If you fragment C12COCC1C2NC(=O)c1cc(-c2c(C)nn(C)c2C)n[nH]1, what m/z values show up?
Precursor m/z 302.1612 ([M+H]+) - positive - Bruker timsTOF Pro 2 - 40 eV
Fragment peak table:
abundant (above 30% of base peak):
203.093 [C10H11N4O+] 147.092 132.069
less abundant (5-30%):
175.087 131.061 106.065 146.084 79.055 148.087 [C8H10N3+] 77.040
low abundance (below 5%):
120.081 103.055 118.065 123.092 104.050 91.055
